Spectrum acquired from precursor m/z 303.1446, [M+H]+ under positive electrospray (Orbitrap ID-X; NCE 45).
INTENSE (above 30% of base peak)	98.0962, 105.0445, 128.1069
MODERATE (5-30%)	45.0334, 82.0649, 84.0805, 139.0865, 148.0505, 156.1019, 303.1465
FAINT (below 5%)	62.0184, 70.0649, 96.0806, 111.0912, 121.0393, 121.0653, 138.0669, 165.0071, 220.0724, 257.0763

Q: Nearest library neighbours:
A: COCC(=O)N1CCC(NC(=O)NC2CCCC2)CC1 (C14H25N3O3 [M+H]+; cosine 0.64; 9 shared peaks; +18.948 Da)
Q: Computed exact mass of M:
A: 302.1379
Q: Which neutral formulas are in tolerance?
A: C11H23FO8 (-1.2 ppm), C9H19N8O2P (+1.5 ppm), C15H18N4O3 (-1.9 ppm), C14H26Cl2F2 (-2.1 ppm), C7H20ClFN8O2 (-2.8 ppm); 17 CHNOPSFCl formulas within 5 ppm
Q: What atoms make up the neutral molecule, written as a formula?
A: C15H18N4O3
Q: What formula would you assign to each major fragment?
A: 139.0865 C7H11N2O+; 128.1069 C7H14NO+; 105.0445 C6H5N2+; 98.0962 C6H12N+; 45.0334 C2H5O+
Q: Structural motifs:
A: amide, methoxy, pyridine, piperidine
Q: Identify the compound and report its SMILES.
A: COCC(=O)N1CCCCC1c1nc(-c2cccnc2)no1
Q: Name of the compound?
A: 2-METHOXY-1-{2-[3-(PYRIDIN-3-YL)-1,2,4-OXADIAZOL-5-YL]PIPERIDIN-1-YL}ETHAN-1-ONE
